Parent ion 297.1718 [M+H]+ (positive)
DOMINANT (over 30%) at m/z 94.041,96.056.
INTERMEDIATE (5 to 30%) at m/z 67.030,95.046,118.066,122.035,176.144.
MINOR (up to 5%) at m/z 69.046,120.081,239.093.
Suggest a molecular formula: C17H20N4O. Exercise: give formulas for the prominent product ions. 176.144 C12H18N+; 122.035 C5H4N3O+; 118.066 C8H8N+; 96.056 C4H6N3+; 94.041 C4H4N3+. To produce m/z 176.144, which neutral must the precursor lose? C5H3N3O. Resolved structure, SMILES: CC(C)(C)C1CN(C(=O)c2nccnc2N)c2ccccc21. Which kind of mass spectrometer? Bruker timsTOF Pro 2. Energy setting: 40 eV. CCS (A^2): 176.1.
